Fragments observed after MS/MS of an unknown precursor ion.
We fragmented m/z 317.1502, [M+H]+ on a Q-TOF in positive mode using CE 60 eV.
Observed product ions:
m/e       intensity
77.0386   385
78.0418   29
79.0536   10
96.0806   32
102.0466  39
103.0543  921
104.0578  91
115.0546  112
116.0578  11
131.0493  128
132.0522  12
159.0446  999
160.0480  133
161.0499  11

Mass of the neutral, [M+H]+ basis: 317.1502 - 1.0073 = 316.1429 Da
We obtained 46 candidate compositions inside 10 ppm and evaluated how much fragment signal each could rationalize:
C10H20N8O2S -0.2 ppm, 60%
C17H20N2O4 +1.9 ppm, 98%
C10H17FN8O3 +6.8 ppm, 60%
Best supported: C17H20N2O4, mass error +1.9 ppm, RDBE 9.
Major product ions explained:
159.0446 C10H7O2+, loss of C7H14N2O2
131.0493 C9H7O+, loss of C8H14N2O3
115.0546 C9H7+, loss of C8H14N2O4
103.0543 C8H7+, loss of C9H14N2O4
102.0466 C8H6+, loss of C9H15N2O4
96.0806 C6H10N+, loss of C11H11NO4
77.0386 C6H5+, loss of C11H16N2O4; phenyl
Substructure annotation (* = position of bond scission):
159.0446 *C(=O)c1oc2ccccc2c1C
131.0493 *c1oc2ccccc2c1C
The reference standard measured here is 2-[3-hydroxy-1-(3-methyl-1-benzofuran-2-carbonyl)piperidin-3-yl]acetamide, C17H20N2O4, Cc1c(C(=O)N2CCCC(O)(CC(N)=O)C2)oc2ccccc12.
